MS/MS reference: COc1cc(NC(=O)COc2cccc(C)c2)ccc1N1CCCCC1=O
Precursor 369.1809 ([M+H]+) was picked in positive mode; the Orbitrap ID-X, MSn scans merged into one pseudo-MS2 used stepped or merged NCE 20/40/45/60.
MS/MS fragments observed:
low [below 5%]: m/z 91.0541 135.0678 175.0866 185.0709 219.1129 221.1286 325.1546
mid [5-30%]: m/z 121.0647 134.0599 163.0627 203.0815 217.0972 233.1285 247.1076 261.1233
high [above 30% of base peak]: m/z 369.1807
